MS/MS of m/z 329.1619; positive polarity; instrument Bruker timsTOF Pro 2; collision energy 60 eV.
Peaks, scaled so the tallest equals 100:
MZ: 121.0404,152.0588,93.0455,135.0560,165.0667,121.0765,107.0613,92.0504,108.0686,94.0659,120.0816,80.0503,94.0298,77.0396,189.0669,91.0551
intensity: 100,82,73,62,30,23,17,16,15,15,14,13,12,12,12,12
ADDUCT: [M+H]+
FRAGMENTS: 189.0669 C10H9N2O2+; 121.0404 C6H5N2O+; 120.0816 C8H10N+; 93.0455 C5H5N2+; 77.0396 C6H5+
DIAGNOSTIC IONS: 77.0396 = phenyl
FORMULA: C17H20N4O3
SMILES: CCNc1ccc(C(=O)OCC)cc1NC(=O)Cc1cncnc1
